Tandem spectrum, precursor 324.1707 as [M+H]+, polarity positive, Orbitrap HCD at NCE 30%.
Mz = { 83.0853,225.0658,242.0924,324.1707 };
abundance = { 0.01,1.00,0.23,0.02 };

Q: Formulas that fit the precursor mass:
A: C19H21N3O2 (+0.1 ppm), C9H19F2N9O2 (+1.4 ppm), C14H24F3N3S (-2.7 ppm), C13H27Cl2N5 (-2.9 ppm), C17H26NO3P (-5.0 ppm); 15 CHNOPSFCl formulas within 5 ppm
Q: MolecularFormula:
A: C19H21N3O2
Q: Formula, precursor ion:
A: C19H22N3O2+
Q: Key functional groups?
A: amide, benzene ring, pyridine
Q: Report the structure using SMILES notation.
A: O=C(Nc1cccc(C(=O)NC2CCCCC2)c1)c1cccnc1
